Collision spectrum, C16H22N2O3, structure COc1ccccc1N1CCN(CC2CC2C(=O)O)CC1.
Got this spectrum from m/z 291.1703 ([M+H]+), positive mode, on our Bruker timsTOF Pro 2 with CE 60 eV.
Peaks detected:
- productMz 77.0392, I 6, id C6H5+
- productMz 91.0547, I 9, id C7H7+
- productMz 93.0340, I 7, id C6H5O+
- productMz 106.0655, I 3, id C7H8N+
- productMz 117.0576, I 3, id C8H7N+
- productMz 118.0654, I 9, id C8H8N+
- productMz 119.0728, I 3, id C8H9N+
- productMz 120.0448, I 76, id C7H6NO+
- productMz 122.0596, I 4, id C7H8NO+
- productMz 134.0604, I 100, id C8H8NO+
- productMz 135.0678, I 65, id C8H9NO+
- productMz 150.0916, I 37, id C9H12NO+
